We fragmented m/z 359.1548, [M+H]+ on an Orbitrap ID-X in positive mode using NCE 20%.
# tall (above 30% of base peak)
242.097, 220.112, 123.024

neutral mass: 358.1481
formula: C23H19FN2O
fragments: 242.097 C15H13FNO+; 220.112 C16H14N+; 123.024 C7H4FO+
smiles: O=C(NCC(c1ccccc1)c1c[nH]c2ccccc12)c1ccc(F)cc1
name: 4-fluoro-N-[2-(1H-indol-3-yl)-2-phenylethyl]benzamide
